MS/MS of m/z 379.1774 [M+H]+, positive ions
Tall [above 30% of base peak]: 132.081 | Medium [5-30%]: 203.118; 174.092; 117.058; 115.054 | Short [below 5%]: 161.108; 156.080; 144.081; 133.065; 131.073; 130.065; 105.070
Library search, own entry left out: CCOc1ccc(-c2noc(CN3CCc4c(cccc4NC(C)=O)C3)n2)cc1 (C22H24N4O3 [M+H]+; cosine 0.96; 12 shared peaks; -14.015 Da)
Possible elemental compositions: C18H23FN4O4 (-0.6 ppm), C21H22N4O3 (+2.5 ppm), C9H22F4N10S (+4.1 ppm), C20H26O7 (+6.0 ppm), C16H20F2N8O (-7.1 ppm); 85 CHNOPSFCl formulas within 10 ppm
Which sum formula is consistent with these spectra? C21H22N4O3
Major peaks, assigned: 203.118 C12H15N2O+, 174.092 C11H12NO+, 133.065 C9H9O+, 132.081 C9H10N+, 117.058 C8H7N+, 115.054 C9H7+
What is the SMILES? COc1ccccc1-c1nnc(CN2CCc3c(cccc3NC(C)=O)C2)o1
Instrument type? Bruker timsTOF Pro 2
CE: 60 eV
Collision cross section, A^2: 176.5
